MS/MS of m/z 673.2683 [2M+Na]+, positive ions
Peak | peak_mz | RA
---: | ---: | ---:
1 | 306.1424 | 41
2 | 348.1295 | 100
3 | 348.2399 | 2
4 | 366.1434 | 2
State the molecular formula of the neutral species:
C16H18F3N3O
Ring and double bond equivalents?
8
MS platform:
Bruker timsTOF Pro 2
Energy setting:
60 eV
CCS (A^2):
246.6
